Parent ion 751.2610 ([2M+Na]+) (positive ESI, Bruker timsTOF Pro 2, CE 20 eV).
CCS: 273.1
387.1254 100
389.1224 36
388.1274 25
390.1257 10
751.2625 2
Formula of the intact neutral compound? C19H22ClFN2O2
